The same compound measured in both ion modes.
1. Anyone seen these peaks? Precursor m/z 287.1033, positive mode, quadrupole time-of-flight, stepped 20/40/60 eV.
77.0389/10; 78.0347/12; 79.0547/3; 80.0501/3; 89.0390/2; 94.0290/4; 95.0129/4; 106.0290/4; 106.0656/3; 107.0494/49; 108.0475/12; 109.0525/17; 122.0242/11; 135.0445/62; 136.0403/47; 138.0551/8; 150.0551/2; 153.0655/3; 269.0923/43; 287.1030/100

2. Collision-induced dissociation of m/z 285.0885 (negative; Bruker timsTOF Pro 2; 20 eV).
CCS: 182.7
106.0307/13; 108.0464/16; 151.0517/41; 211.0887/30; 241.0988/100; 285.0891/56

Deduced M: 286.0960 from 287.1033 as [M+H]+, 286.0958 from 285.0885 as [M-H]-.
Provide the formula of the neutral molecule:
C15H14N2O4
Product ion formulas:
from the [M-H]- precursor, 241.0988 C14H13N2O2-; 211.0887 C13H11N2O-; 151.0517 C7H7N2O2-; 108.0464 C6H6NO-; 106.0307 C6H4NO-
Predicted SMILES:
COc1ccc(C(=O)NCc2ccc(C(=O)O)cc2)cn1
Name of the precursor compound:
4-{[(6-methoxypyridin-3-yl)formamido]methyl}benzoic acid
